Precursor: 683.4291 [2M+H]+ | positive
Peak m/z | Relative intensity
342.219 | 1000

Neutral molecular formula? C20H27N3O2. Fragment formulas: 342.219 C20H28N3O2+. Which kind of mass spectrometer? Bruker timsTOF Pro 2. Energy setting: 20 eV. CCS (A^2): 262.4.
